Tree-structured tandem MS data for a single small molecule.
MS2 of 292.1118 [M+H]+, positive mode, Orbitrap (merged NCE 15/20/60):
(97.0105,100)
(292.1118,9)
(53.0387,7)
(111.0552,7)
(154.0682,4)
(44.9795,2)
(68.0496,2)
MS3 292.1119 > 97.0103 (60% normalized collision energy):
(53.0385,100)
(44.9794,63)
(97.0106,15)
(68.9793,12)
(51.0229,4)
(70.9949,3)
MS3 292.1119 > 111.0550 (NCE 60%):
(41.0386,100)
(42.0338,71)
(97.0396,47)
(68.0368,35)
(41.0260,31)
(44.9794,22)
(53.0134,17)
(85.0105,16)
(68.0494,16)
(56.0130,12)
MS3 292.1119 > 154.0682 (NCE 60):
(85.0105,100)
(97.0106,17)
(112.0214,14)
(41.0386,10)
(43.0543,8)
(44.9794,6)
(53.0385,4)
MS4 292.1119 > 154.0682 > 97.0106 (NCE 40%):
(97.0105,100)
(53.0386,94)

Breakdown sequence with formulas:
C14H18N3O2S+ -(C9H13N3O2)-> C5H5S+
C14H18N3O2S+ -(C9H11NOS)-> C5H7N2O+
C14H18N3O2S+ -(C6H6N2O2)-> C8H12NS+ -(C3H7N)-> C5H5S+
formula: C14H17N3O2S
smiles: COc1nccc(C(=O)N(Cc2cccs2)C(C)C)n1
